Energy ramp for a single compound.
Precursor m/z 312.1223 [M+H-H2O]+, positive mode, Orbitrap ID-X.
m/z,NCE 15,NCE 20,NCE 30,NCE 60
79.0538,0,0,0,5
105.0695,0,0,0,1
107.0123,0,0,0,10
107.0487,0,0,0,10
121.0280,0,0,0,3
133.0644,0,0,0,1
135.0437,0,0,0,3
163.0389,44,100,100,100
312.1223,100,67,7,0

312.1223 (C18H18NO4+) dominates at low energy and 163.0389 (C9H7O3+) at high energy.
FRAGMENTS	163.0389 C9H7O3+; 107.0123 C6H3O2+
FORMULA	C18H19NO5
SMILES	O=C(NCC1(O)CCCc2occc21)c1cccc2c1OCCO2
